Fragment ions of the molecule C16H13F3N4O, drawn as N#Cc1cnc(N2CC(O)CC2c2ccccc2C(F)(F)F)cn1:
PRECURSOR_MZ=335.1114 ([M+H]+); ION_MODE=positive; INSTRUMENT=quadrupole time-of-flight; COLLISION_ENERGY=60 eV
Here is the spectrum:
n  peak_mz  intensity  ion
1  77.0144  652
2  94.0406  367
3  104.0250  599
4  105.0320  346
5  106.0404  330  C5H4N3+
6  115.0548  508
7  127.0545  440  C10H7+
8  133.0463  1000
9  134.0593  616
10  145.0504  604  C7H5N4+
11  146.0540  486
12  177.0514  547  C11H7F2+
Ion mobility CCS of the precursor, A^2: 173.6
